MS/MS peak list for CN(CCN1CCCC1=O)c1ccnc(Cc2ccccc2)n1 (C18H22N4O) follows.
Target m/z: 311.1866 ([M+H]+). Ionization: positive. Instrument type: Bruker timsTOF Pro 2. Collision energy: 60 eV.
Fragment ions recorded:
Low abundance, up to 5%: 94.0664 [C6H8N+]
Less abundant, 5 to 30%: 82.0655 [C5H8N+] 83.0610 [C4H7N2+] 91.0548 [C7H7+] 109.0768 [C6H9N2+] 169.0769 [C11H9N2+] 185.1071 198.1035 [C12H12N3+] 200.1191 [C12H14N3+]
Abundant, over 30%: 69.0340 [C4H5O+] 84.0811 [C5H10N+] 112.0764 [C6H10NO+]
